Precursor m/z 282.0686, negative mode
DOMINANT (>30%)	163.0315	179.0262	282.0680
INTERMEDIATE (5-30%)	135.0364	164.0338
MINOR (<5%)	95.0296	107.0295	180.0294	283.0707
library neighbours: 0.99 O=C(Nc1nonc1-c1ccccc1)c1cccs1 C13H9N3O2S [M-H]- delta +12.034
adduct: [M-H]-
neutral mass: 283.0757
candidate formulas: C15H10FN3O2 (+0.6 ppm), C9H15ClF5NO (-1.3 ppm), C11H16ClF2NO3 (-9.9 ppm); 34 CHNOPSFCl formulas within 10 ppm
formula: C15H10FN3O2
precursor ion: C15H9FN3O2-
fragments: 107.0295 C7H4F-
rdbe: 12
groups: amide, benzene ring, aryl fluoride
smiles: O=C(Nc1nonc1-c1ccccc1)c1ccc(F)cc1
name: 4-fluoro-N-(4-phenyl-1,2,5-oxadiazol-3-yl)benzamide
instrument: Bruker timsTOF Pro 2
collision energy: 20 eV
ccs: 160.6
